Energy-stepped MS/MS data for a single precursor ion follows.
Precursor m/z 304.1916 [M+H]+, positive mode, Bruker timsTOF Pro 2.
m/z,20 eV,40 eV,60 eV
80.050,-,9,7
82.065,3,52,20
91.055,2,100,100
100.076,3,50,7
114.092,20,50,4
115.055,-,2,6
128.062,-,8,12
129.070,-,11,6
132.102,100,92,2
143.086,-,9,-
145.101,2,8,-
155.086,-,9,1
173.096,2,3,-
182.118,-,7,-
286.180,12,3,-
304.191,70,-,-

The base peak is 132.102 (C6H14NO2+) when the collision energy is low and 91.055 (C7H7+) when it is high.
{"fragments": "286.180 C18H24NO2+, 132.102 C6H14NO2+, 129.070 C10H9+, 128.062 C10H8+, 114.092 C6H12NO+, 100.076 C5H10NO+, 91.055 C7H7+, 82.065 C5H8N+", "formula": "C18H25NO3", "smiles": "COC1CC(CO)N(C(=O)CC2CC(c3ccccc3)C2)C1"}
